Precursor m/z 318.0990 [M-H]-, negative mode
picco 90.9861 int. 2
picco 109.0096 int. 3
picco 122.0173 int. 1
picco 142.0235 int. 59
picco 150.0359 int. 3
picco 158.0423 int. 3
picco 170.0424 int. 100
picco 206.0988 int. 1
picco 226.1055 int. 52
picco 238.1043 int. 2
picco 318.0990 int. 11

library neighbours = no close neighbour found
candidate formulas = C7H19F2N7OS2 (+0.7 ppm), C14H19F2NO3S (+2.8 ppm), C9H14FN7O5 (+7.0 ppm); 52 CHNOPSFCl formulas within 10 ppm
formula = C14H19F2NO3S
precursor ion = C14H18F2NO3S-
name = 4-[(2,6-difluoro-3-hydroxyphenyl)methyl]-7,7-dimethyl-1lambda6,4-thiazepane-1,1-dione
smiles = C1CS(=O)(=O)C(C)(C)CCN1Cc1c(F)ccc(O)c1F
instrument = Bruker timsTOF Pro 2
collision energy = 40 eV
ccs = 170.9
